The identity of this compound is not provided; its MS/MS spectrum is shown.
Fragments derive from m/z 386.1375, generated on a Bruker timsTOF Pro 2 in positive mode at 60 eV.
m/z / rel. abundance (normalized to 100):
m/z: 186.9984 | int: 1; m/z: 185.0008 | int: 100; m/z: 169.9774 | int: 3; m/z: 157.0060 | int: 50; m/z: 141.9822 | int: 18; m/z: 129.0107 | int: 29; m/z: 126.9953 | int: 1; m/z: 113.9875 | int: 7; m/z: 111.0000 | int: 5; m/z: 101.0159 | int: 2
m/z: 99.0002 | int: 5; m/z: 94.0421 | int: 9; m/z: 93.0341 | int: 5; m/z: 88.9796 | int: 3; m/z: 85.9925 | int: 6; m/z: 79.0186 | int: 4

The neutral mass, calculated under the [M+H]+ assumption, is 386.1375 - 1.0073 = 385.1302 Da.
117 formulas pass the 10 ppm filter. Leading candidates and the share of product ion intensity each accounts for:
C11H22Cl2FN9O -1.6 ppm, 100%
C18H24ClNO6 +2.6 ppm, 100%
C17H24NO7P +3.1 ppm, 100%
Fragment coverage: C18H24ClNO6 equals C17H24NO7P. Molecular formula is C18H24ClNO6 (+2.6 ppm, RDBE 7).
The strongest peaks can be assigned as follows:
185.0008 C8H6ClO3+, loss of C10H19NO3
157.0060 C7H6ClO2+, loss of C11H19NO4
129.0107 C6H6ClO+, loss of C12H19NO5
111.0000 C6H4Cl+, loss of C12H21NO6
93.0341 C6H5O+, loss of C12H20ClNO5
79.0186 C5H3O+, loss of C13H22ClNO5
These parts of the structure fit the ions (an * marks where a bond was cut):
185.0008 *Oc1c(Cl)cc(C(*)=O)cc1OC
157.0060 *Oc1c(Cl)cc(*)cc1OC
Everything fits 3-[1-(3-chloro-4-ethoxy-5-methoxyphenyl)-N-(oxan-4-yl)formamido]propanoic acid, C18H24ClNO6, SMILES CCOc1c(Cl)cc(C(=O)N(CCC(=O)O)C2CCOCC2)cc1OC.
